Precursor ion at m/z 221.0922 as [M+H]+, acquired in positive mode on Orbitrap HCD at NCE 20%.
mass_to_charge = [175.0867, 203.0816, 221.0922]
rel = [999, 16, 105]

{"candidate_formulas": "C11H12N2O3 (+0.6 ppm), C9H14F2N2S (+1.6 ppm), C6H13ClN6O (+4.5 ppm), C8H13FN2O4 (-4.6 ppm)", "formula": "C11H12N2O3", "fragments": "175.0867 C10H11N2O+", "groups": "carboxylic acid; benzene ring; imidazole", "smiles": "CCn1c(=O)n(CC(=O)O)c2ccccc21"}
